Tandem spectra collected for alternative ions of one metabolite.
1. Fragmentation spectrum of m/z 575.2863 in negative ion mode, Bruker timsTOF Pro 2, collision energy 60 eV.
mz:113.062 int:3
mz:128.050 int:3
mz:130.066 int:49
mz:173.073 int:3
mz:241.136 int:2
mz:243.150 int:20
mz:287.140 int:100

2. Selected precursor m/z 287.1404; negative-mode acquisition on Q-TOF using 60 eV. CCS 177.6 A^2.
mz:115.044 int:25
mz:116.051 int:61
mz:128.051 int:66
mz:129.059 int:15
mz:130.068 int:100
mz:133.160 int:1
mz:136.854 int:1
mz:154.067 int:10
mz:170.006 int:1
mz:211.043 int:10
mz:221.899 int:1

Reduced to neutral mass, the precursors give 288.1468 from 575.2863 as [2M-H]-; 288.1477 from 287.1404 as [M-H]-.
Which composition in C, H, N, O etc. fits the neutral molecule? C16H20N2O3. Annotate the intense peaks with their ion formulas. from the [2M-H]- precursor, 287.140 C16H19N2O3-; 243.150 C15H19N2O-; 130.066 C9H8N-; 128.050 C9H6N-. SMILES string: CCCC(C)(NC(=O)c1cn(C)c2ccccc12)C(=O)O. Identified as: 2-methyl-2-[(1-methyl-1H-indol-3-yl)formamido]pentanoic acid.
